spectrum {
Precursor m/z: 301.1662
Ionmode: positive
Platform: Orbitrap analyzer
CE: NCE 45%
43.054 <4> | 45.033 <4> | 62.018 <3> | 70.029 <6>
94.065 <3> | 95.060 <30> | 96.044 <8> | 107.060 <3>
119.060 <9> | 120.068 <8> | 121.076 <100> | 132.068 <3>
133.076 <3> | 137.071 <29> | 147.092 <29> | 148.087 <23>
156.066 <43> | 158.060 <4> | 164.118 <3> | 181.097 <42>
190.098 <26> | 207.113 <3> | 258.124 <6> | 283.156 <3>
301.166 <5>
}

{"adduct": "[M+H]+", "neutral_mass": "300.1586", "formula": "C16H20N4O2", "fragments": "190.098 C10H12N3O+, 181.097 C9H13N2O2+, 148.087 C8H10N3+, 147.092 C9H11N2+, 137.071 C7H9N2O+, 121.076 C7H9N2+, 119.060 C7H7N2+, 95.060 C5H7N2+", "smiles": "CC(C)c1cc(C(=O)N2CCN(c3ccccn3)CC2)no1"}
